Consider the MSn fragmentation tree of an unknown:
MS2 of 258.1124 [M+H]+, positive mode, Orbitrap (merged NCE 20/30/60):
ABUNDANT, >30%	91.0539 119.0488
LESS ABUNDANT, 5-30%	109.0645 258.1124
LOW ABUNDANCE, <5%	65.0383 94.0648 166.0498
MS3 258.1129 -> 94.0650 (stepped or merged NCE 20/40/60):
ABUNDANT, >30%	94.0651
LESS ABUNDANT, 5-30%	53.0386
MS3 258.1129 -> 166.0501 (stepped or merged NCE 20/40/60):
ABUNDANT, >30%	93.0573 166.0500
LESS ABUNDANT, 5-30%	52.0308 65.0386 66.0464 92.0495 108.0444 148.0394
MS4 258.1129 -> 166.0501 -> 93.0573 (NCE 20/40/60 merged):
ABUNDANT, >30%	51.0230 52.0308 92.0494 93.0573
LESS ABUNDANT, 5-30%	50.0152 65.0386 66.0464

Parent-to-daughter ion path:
C15H16NO3+ -(C9H8O3)-> C6H8N+
C15H16NO3+ -(C7H8)-> C8H8NO3+ -(C2HO3)-> C6H7N+
1. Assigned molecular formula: C15H15NO3
2. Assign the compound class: Organic oxygen compounds > Organooxygen compounds > Carbonyl compounds
3. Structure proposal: Cc1ccc(C(=O)c2ccc(CC(=O)O)n2C)cc1
4. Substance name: tolmetin
